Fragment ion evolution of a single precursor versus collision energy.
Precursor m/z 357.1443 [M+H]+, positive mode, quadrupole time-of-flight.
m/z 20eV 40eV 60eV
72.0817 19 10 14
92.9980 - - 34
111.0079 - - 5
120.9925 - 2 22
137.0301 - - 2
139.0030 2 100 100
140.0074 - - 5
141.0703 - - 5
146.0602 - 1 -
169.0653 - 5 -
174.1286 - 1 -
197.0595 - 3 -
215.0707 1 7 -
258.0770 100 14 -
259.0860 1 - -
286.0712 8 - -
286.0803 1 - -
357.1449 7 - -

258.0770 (C14H12NO4+) is most intense at low collision energy but is overtaken by 139.0030 (C6H3O4+) at high collision energy.
Main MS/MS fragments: 258.0770 C14H12NO4+, 139.0030 C6H3O4+, 120.9925 C6HO3+, 92.9980 C5HO2+, 72.0817 C4H10N+
What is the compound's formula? C19H20N2O5
Structural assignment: O=C(O)c1coc(C(=O)NC(Cc2ccccc2)C(=O)N2CCCC2)c1
